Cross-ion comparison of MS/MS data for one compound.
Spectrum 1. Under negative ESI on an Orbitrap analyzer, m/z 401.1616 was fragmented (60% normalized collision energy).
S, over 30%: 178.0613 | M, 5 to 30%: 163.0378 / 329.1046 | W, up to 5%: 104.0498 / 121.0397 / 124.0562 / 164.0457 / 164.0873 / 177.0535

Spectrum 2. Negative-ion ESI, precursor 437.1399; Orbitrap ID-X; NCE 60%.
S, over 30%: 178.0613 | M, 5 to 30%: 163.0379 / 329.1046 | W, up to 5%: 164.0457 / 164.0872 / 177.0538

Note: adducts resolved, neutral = 402.1689 from 401.1616 as [M-H]-, 402.1705 from 437.1399 as [M+Cl]-.
What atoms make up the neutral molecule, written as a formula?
C20H23FN4O4
Write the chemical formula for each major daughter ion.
from the [M-H]- precursor, 178.0613 C8H8N3O2-
Deduced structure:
COCCCn1c(C(=O)Nc2ccc(C)c(F)c2)cc2c(=O)n(C)c(=O)n(C)c21
